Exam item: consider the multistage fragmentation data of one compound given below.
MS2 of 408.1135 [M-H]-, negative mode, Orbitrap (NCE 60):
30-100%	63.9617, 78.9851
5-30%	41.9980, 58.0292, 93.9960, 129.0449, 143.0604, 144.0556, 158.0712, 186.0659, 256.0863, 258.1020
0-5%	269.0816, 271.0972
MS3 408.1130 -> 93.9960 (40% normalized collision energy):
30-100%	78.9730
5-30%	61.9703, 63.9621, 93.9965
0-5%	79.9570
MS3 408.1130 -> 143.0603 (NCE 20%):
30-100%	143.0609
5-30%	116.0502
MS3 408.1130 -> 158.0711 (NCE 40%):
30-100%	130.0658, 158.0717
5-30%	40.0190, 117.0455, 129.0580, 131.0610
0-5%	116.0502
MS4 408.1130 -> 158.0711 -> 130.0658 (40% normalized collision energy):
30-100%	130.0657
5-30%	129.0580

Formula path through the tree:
C20H18N5O3S- -(C19H14N4O)-> CH4NO2S-
formula	C20H19N5O3S
smiles	c1ccc2nccnc2c1C1CC(c2ccccc2NS(C)(=O)=O)=NN1C(C)=O
